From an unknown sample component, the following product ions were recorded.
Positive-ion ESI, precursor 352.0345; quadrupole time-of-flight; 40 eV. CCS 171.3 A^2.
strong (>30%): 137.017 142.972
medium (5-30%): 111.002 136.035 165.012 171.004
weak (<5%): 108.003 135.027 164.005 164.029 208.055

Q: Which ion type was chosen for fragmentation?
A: [M+H]+
Q: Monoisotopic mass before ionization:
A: 351.0267
Q: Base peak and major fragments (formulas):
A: 171.004 C8H8ClS+, 165.012 C7H5N2OS+, 142.972 C6H4ClS+, 137.017 C6H5N2S+, 136.035 C8H8S+
Q: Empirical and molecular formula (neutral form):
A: C15H14ClN3OS2
Q: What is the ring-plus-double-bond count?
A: 10
Q: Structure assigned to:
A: N-{2-[(4-chlorophenyl)sulfanyl]ethyl}-2-{imidazo[2,1-b][1,3]thiazol-6-yl}acetamide
Q: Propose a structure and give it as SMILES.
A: O=C(Cc1cn2ccsc2n1)NCCSc1ccc(Cl)cc1
